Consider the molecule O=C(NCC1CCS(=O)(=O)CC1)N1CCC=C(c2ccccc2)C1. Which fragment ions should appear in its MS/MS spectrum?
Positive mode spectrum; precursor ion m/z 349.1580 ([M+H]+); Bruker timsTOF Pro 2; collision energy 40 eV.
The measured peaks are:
Major, 30-100%: 186.0921 [C12H12NO+], 160.1129 [C11H14N+], 128.0627 [C10H8+], 143.0863 [C11H11+] | Moderate, 5-30%: 131.0864 [C10H11+], 132.0817 [C9H10N+], 158.0608 [C10H8NO+], 168.0813 [C12H10N+], 115.0553 [C9H7+], 127.0554 [C10H7+], 158.0977 [C11H12N+], 91.0551 | Minor, 0-5%: 141.0708 [C11H9+], 117.0711 [C9H9+], 145.0528 [C9H7NO+], 184.0766 [C12H10NO+], 167.0737
